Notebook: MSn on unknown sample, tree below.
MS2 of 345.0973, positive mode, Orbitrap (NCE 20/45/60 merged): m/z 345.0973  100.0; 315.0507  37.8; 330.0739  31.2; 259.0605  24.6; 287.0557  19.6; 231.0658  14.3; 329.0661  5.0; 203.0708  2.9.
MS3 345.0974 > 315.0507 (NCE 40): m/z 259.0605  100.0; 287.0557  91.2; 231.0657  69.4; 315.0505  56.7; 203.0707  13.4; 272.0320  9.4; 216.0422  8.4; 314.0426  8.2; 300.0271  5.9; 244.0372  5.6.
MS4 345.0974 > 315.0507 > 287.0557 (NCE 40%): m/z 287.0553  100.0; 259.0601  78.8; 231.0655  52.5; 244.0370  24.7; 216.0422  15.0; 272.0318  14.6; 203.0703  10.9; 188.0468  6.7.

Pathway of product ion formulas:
C18H17O7+ -(C2H6)-> C16H11O7+ -(CO)-> C15H11O6+
{"adduct": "[M+H]+", "formula": "C18H16O7", "smiles": "COc1cc(O)c2c(=O)c(OC)c(-c3ccc(O)c(OC)c3)oc2c1", "name": "Pachypodol", "reported_from": "Pogostemon cablin, Physalis coztomatl, among others"}
